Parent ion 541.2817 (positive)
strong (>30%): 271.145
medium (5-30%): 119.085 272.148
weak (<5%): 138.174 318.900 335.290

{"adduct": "[2M+H]+", "formula": "C16H18N2O2", "precursor_ion": "C32H37N4O4+", "smiles": "c1ccc(C)c(CCNC(=O)c2ccn(C)c(=O)c2)c1", "instrument": "Bruker timsTOF Pro 2", "collision_energy": "40 eV", "ccs": "227.1"}
